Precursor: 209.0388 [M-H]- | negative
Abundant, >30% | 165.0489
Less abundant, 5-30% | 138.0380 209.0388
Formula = C9H10N2O2S
Groups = carboxylic acid; imidazole; thiazole
Smiles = CCc1nc2sc(C)cn2c1C(=O)O
Instrument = Orbitrap ID-X
Collision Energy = 20% (normalized)
